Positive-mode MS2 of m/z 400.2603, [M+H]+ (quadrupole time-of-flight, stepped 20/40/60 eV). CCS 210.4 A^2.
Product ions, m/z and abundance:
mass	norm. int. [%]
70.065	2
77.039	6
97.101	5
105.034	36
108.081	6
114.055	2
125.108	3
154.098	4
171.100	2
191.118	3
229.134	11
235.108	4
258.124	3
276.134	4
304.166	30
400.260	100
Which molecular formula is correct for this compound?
C23H33N3O3
Write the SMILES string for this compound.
CC1CCCCC1OCC(=O)NCC1CN(C(=O)c2ccccc2)C2CCN1C2
